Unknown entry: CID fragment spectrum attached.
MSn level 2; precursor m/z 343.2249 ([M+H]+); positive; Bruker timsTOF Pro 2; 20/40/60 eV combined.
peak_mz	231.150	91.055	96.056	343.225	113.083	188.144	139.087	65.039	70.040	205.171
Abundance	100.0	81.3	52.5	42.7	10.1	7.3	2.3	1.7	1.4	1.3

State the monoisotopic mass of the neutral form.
342.2168
Looking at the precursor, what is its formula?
C18H27N6O+
Identify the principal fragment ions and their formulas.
231.150 C14H19N2O+, 188.144 C13H18N+, 113.083 C4H9N4+, 96.056 C4H6N3+, 91.055 C7H7+
The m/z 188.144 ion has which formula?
C13H18N+
Precursor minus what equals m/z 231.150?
C4H8N4
Any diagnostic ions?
91.055 = benzyl/tropylium
So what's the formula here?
C18H26N6O
What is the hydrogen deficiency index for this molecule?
9
Present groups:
tertiary amine; urea; benzene ring; piperidine
Structure, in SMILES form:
CC(NC(=O)NCC1CCN(Cc2ccccc2)CC1)c1nc[nH]n1
Which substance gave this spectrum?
1-[(1-benzylpiperidin-4-yl)methyl]-3-[1-(1H-1,2,4-triazol-3-yl)ethyl]urea
